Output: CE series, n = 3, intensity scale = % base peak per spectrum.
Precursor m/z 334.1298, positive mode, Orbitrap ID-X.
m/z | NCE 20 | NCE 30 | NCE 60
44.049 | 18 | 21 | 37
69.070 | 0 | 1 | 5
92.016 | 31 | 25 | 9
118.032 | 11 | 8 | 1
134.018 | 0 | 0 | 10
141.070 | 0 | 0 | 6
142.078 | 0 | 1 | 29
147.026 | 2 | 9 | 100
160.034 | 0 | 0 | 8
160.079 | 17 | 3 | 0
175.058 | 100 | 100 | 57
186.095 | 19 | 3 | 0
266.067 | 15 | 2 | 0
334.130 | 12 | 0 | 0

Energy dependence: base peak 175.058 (C11H11S+) at low CE -> 147.026 (C9H7S+) at high CE.
{"adduct": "[M+H]+", "fragments": "266.067 C13H16NOS2+; 186.095 C9H16NOS+; 175.058 C11H11S+; 160.079 C7H14NOS+; 147.026 C9H7S+; 134.018 C8H6S+; 118.032 C4H8NOS+; 92.016 C2H6NOS+", "formula": "C18H23NOS2", "smiles": "CC(Cc1csc2ccccc12)NC(=O)CSC1CCCC1"}
